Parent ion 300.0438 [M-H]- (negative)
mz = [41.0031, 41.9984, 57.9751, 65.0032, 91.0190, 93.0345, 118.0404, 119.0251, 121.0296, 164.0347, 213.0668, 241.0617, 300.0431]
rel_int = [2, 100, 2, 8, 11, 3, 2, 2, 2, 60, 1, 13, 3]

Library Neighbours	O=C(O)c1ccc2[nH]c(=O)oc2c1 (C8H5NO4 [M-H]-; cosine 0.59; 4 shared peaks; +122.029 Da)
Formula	C14H11N3O3S
Diagnostic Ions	41.9984 = cyanate
Groups	amide, benzene ring, pyridine
Smiles	O=C(NC(=S)Nc1cccnc1)c1ccc2c(c1)OCO2
Instrument	Orbitrap ID-X, MSn scans merged into one pseudo-MS2
Collision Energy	merged NCE 15/20/40/60
